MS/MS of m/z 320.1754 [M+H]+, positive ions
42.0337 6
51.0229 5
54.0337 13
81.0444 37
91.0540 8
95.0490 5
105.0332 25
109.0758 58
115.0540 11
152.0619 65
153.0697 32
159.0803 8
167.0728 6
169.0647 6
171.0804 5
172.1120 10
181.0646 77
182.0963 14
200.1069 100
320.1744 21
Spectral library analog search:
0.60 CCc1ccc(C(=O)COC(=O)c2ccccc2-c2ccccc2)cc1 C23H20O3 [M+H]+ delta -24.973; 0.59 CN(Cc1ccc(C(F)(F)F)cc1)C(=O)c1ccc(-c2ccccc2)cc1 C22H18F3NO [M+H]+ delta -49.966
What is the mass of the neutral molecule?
319.1685
Proposed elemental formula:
C20H21N3O
Do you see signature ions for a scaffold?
105.0332 = benzoyl
Total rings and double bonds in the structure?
12
Groups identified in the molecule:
amide; benzene ring; pyrazole
Suggested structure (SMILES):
CCn1cc(CN(C)C(=O)c2ccc(-c3ccccc3)cc2)cn1
Instrument:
Orbitrap ID-X, MSn scans merged into one pseudo-MS2
Collision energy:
NCE 20/30/40/60 merged
